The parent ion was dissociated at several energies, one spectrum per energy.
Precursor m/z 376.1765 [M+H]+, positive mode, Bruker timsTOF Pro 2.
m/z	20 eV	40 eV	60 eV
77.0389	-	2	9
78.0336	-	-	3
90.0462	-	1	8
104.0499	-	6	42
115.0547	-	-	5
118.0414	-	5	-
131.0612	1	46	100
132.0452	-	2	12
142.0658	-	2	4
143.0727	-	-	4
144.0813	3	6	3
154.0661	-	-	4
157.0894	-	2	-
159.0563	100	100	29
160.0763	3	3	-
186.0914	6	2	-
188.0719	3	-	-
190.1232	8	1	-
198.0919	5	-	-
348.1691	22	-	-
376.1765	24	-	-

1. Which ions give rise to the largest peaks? 132.0452 C8H6NO+, 104.0499 C7H6N+
2. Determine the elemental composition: C21H21N5O2
3. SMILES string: Cc1cc(C(=O)N2CC3(CCOCC3)c3ccccc32)ccc1-n1cnnn1
